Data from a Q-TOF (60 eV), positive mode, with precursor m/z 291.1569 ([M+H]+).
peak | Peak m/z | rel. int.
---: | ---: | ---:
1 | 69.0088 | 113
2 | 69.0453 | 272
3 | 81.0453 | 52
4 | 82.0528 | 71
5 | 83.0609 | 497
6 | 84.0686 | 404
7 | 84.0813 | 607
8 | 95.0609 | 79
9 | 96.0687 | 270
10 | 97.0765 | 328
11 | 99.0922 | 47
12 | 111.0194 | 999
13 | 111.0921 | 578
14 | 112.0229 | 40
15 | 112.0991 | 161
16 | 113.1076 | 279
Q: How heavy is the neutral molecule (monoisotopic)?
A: 290.1491
Q: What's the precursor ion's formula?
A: C13H19N6O2+
Q: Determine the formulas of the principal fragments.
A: 113.1076 C6H13N2+; 111.0921 C6H11N2+; 111.0194 C4H3N2O2+; 97.0765 C5H9N2+; 84.0813 C5H10N+; 84.0686 C4H8N2+; 83.0609 C4H7N2+; 69.0453 C3H5N2+
Q: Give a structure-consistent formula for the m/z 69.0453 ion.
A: C3H5N2+
Q: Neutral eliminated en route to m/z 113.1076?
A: C7H6N4O2
Q: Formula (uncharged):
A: C13H18N6O2
Q: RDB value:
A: 8
Q: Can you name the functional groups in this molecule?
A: tertiary amine, urea, piperazine, imidazole
Q: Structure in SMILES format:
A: CCN1CCN(C(=O)Nc2ccon2)CC1c1ncc[nH]1
Q: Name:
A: 4-ethyl-3-(1H-imidazol-2-yl)-N-(1,2-oxazol-3-yl)piperazine-1-carboxamide
